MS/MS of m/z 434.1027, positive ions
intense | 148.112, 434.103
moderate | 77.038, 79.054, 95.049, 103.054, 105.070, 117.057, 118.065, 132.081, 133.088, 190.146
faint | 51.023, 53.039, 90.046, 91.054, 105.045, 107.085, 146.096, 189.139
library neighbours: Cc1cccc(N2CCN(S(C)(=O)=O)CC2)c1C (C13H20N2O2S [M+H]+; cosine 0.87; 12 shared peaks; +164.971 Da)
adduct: [M+H]+
formula: C20H23N3O2S3
precursor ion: C20H24N3O2S3+
smiles: Cc1csc(-c2csc(S(=O)(=O)N3CCN(c4cccc(C)c4C)CC3)c2)n1
name: 1-(2,3-DIMETHYLPHENYL)-4-{[4-(4-METHYL-1,3-THIAZOL-2-YL)THIOPHEN-2-YL]SULFONYL}PIPERAZINE
instrument: Orbitrap ID-X, MSn scans merged into one pseudo-MS2
collision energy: merged NCE 20/40/45/60
